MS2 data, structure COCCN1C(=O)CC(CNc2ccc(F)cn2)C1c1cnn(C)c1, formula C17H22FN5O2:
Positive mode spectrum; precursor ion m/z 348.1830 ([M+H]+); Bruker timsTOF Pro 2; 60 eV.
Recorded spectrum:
mz,intensity,formula
149.071,12,C8H9N2O+
133.075,12,C8H9N2+
125.051,100,C6H6FN2+
121.076,86,C7H9N2+
106.052,7,
105.045,9,
98.040,20,C5H5FN+
96.025,57,C5H3FN+
95.061,9,C5H7N2+
94.066,36,C6H8N+
93.045,7,C5H5N2+
80.050,21,C5H6N+
